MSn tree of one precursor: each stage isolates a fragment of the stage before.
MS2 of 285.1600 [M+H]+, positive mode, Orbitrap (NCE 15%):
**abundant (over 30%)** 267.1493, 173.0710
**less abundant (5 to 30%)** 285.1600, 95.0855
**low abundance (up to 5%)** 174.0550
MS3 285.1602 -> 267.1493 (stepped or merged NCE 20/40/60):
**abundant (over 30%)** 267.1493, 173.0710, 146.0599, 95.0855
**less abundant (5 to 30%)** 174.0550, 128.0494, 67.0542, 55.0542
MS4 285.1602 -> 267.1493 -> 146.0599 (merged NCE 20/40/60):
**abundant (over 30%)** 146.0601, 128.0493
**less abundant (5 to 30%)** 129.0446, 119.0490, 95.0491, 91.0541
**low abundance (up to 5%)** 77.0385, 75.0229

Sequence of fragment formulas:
C17H21N2O2+ -(H2O)-> C17H19N2O+
Question: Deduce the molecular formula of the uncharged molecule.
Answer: C17H20N2O2
Question: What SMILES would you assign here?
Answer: O=C(NCC1(O)CCCCC1)c1ccc2ccccc2n1
